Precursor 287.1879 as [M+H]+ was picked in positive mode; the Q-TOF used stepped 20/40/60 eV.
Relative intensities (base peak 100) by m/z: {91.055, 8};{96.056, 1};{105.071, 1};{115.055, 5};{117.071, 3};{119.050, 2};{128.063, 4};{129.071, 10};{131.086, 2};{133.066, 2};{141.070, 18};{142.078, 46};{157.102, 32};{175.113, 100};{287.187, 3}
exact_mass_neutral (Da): 286.1794
Molecular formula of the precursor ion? C16H23N4O+
Write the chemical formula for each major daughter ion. 175.113 C12H15O+, 157.102 C12H13+, 142.078 C11H10+, 141.070 C11H9+, 129.071 C10H9+, 91.055 C7H7+
Note: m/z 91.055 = C7H7+
Neutral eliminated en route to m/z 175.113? C4H8N4
Are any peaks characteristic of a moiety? 91.055 = benzyl/tropylium
Which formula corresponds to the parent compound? C16H22N4O
RDBE: 8
Which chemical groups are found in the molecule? amide, benzene ring
Report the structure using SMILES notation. CC(NC(=O)c1ccccc1CC(C)(C)C)c1nc[nH]n1
Compound: 2-(2,2-dimethylpropyl)-N-[1-(1H-1,2,4-triazol-3-yl)ethyl]benzamide
